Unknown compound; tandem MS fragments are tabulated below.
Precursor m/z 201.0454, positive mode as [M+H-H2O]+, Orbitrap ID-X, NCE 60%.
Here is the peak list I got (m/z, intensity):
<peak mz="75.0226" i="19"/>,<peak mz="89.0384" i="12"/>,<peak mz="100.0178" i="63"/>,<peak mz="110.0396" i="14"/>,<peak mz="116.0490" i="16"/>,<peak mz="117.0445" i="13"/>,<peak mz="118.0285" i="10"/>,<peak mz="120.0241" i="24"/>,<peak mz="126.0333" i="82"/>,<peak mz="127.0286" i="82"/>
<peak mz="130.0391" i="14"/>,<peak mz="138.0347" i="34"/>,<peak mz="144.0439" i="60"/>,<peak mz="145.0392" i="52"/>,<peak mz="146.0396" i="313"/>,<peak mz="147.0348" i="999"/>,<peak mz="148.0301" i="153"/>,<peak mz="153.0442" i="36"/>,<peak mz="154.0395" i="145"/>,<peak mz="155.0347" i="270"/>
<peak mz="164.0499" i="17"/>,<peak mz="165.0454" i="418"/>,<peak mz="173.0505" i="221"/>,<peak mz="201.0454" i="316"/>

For [M+H-H2O]+ the neutral molecule weighs 201.0454 + 17.0033 = 218.0487.
Against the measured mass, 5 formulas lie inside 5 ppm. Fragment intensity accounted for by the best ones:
C11H7FN2O2 -2.1 ppm, 80%
C14H6N2O +3.1 ppm, 15%
C12H11O2P -4.5 ppm, 27%
Unlike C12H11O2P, C11H7FN2O2 can explain m/z 153.0442, namely as C10H5N2+.
Since C11H7FN2O2 explains more fragment intensity than any rival, it was chosen (-2.1 ppm, RDBE 9).
Going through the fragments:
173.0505 C10H6FN2+, loss of carbon monoxide (CO)
153.0442 C10H5N2+, loss of CHFO
Our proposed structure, O=C(O)c1c(F)cccc1-c1ncccn1, matches the formula C11H7FN2O2.
